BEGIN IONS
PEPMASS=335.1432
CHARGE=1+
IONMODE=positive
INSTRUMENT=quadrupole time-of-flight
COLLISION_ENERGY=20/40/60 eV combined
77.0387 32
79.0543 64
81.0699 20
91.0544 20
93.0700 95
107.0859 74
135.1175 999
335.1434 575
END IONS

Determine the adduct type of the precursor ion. [M+H]+. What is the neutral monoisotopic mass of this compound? 334.1351. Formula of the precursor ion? C17H23N2O3S+. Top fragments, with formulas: 135.1175 C10H15+, 107.0859 C8H11+, 93.0700 C7H9+. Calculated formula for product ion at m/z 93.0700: C7H9+. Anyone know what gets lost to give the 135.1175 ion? C7H8N2O3S. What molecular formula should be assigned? C17H22N2O3S. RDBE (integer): 8. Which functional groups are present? ester, amide, methoxy, thiazole. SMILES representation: COC(=O)Cc1csc(NC(=O)C23CC4CC(CC(C4)C2)C3)n1.
